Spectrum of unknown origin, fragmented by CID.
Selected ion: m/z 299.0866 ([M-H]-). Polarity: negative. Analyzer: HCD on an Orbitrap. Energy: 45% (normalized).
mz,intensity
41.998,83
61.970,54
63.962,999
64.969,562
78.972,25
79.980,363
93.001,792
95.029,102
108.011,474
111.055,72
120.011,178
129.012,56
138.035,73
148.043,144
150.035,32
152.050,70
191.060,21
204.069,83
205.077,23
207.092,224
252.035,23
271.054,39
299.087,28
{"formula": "C13H17FN2O3S", "smiles": "CCS(=O)(=O)NC1CCN(C(=O)c2ccc(F)cc2)C1", "name": "N-[1-(4-FLUOROBENZOYL)PYRROLIDIN-3-YL]ETHANE-1-SULFONAMIDE"}
